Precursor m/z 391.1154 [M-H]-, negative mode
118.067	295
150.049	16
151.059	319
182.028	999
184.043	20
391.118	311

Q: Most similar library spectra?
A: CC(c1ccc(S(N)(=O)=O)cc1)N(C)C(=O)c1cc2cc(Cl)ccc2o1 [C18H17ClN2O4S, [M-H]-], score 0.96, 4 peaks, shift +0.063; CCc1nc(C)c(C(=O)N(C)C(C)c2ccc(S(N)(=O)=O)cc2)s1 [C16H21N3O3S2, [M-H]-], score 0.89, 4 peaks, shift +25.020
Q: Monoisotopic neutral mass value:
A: 392.1228
Q: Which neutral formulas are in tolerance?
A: C19H24N2O3S2 (-0.4 ppm), C14H24F4N2O2S2 (+2.9 ppm), C11H17FN8O7 (+5.7 ppm), C15H30ClFO4S2 (-8.0 ppm); 160 CHNOPSFCl formulas within 10 ppm
Q: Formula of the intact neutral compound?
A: C19H24N2O3S2
Q: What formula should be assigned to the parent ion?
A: C19H23N2O3S2-
Q: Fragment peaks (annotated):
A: 182.028 C8H8NO2S-, 151.059 C9H11S-
Q: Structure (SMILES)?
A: CC(c1ccc(S(N)(=O)=O)cc1)N(C)C(=O)c1cc2c(s1)CCCCC2
Q: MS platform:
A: Bruker timsTOF Pro 2
Q: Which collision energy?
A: 40 eV
Q: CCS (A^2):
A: 205.0
